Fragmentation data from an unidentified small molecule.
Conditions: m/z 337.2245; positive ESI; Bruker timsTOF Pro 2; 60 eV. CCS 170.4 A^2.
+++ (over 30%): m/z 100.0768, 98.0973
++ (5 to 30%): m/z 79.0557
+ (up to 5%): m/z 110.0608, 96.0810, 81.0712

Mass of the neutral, [M+H]+ basis: 337.2245 - 1.0073 = 336.2172 Da
18 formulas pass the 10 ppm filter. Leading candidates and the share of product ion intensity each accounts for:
C14H29FN4O4 -0.2 ppm, 100%
C10H28N10OS +1.2 ppm, 100%
C17H28N4O3 +3.2 ppm, 100%
C22H28N2O -8.7 ppm, 100%
Fragments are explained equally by C17H28N4O3 and C22H28N2O; identified formula C17H28N4O3 (+3.2 ppm, RDBE 6).
Fragment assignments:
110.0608 C6H8NO+, loss of C11H21N3O2
100.0768 C5H10NO+, loss of C12H19N3O2; methylene-morpholinium
98.0973 C6H12N+, loss of C11H17N3O3
79.0557 C6H7+, loss of C11H22N4O3
The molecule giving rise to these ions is Cc1noc(C)c1CNC(=O)N1CCC(CN2CCOCC2)CC1 (C17H28N4O3).
